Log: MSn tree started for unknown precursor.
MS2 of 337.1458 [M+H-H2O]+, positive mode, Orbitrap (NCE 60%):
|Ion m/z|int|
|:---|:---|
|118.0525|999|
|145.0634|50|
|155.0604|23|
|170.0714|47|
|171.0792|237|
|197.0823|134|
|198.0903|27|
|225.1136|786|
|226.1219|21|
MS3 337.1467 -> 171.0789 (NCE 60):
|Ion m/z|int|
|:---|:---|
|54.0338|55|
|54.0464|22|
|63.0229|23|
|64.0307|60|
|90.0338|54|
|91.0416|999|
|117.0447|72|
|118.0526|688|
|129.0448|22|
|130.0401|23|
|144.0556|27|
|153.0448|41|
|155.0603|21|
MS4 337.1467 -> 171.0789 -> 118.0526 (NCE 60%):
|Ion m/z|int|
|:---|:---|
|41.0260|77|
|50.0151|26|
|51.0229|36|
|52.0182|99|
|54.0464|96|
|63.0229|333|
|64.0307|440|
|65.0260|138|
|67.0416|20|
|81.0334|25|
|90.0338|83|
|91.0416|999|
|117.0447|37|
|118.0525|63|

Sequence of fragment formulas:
C19H18FN4O+ -(C9H9FNO)-> C10H9N3+ -(C3H3N)-> C7H6N2+
1. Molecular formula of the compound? C19H19FN4O2
2. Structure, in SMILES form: CCc1nc(-c2ccccc2NC(=O)C(C)Oc2ccccc2F)n[nH]1
